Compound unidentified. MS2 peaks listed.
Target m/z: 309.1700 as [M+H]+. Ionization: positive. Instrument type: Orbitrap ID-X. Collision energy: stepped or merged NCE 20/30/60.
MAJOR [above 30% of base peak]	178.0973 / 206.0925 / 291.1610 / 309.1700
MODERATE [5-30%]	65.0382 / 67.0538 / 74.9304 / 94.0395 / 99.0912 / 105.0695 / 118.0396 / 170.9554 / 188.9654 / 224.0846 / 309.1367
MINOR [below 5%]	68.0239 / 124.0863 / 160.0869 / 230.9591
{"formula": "C18H20N4O", "smiles": "Cc1cc(C)cc(NC(=O)c2cc(C(C)C)n3nccc3n2)c1", "name": "N-(3,5-DIMETHYLPHENYL)-7-(PROPAN-2-YL)PYRAZOLO[1,5-A]PYRIMIDINE-5-CARBOXAMIDE"}
